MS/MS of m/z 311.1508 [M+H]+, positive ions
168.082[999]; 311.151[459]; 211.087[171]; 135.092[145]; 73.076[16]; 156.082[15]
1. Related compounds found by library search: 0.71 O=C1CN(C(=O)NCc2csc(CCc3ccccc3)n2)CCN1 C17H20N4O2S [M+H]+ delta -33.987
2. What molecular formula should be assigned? C17H18N4O2
3. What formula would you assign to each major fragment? 211.087 C13H11N2O+, 168.082 C12H10N+, 135.092 C8H11N2+
4. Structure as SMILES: O=C1CN(C(=O)NCc2ccc(-c3cccnc3)cc2)CCN1
5. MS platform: Bruker timsTOF Pro 2
6. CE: 20 eV
7. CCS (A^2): 177.2
